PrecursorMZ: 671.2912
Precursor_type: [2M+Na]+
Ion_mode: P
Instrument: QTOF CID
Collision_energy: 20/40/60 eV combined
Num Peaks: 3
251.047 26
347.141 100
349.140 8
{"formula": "C16H24N2O3S"}
